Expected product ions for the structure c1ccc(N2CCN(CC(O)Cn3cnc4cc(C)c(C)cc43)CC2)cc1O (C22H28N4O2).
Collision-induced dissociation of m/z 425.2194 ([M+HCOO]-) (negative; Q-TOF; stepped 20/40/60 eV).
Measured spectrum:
[379.214,100] = C22H27N4O2-
[145.077,40] = C9H9N2-
[219.114,39] = C12H15N2O2-
[380.213,5]
Ion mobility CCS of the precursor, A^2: 194.7
